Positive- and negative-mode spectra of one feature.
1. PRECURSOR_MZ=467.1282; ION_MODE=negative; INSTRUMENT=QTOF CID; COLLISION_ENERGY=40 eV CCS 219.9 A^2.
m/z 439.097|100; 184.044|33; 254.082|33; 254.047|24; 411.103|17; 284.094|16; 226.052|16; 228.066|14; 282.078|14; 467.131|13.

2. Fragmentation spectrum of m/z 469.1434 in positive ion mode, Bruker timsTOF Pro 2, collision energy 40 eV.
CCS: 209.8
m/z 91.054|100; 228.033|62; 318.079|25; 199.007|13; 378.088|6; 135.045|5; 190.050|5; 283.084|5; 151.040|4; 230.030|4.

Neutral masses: 468.1355 from 467.1282 as [M-H]-; 468.1361 from 469.1434 as [M+H]+.
Suggest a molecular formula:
C24H24N2O6S
Interpreted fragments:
from the [M-H]- precursor, 439.097 C22H19N2O6S-, 411.103 C21H19N2O5S-, 254.082 C15H12NO3-, 254.047 C14H8NO4-, 184.044 C8H10NO2S-
In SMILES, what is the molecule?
COc1ccc(C(=O)Nc2ccc3c(c2)OCCO3)cc1S(=O)(=O)N(C)Cc1ccccc1
